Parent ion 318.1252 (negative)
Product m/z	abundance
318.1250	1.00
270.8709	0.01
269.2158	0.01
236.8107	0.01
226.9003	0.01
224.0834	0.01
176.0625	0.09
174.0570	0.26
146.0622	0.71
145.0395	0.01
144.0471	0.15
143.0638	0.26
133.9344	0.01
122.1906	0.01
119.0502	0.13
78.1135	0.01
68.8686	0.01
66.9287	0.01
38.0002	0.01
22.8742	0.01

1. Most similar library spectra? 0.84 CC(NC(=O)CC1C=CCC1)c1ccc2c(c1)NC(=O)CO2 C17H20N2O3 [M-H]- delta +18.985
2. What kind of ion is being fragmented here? [M-H]-
3. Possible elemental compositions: C19H17N3O2 (+1.3 ppm), C11H18F5N3O2 (+1.8 ppm), C16H21N3O2S (-9.3 ppm); 42 CHNOPSFCl formulas within 10 ppm
4. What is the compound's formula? C19H17N3O2
5. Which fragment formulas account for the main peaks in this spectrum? 174.0570 C10H8NO2-, 146.0622 C9H8NO-, 143.0638 C9H7N2-
6. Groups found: lactam; benzene ring; pyridine
7. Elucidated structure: CC(Nc1ccc2ccccc2n1)c1ccc2c(c1)NC(=O)CO2
8. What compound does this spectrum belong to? 6-{1-[(quinolin-2-yl)amino]ethyl}-3,4-dihydro-2H-1,4-benzoxazin-3-one
9. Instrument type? Bruker timsTOF Pro 2
10. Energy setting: 20/40/60 eV combined
11. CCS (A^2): 191.8
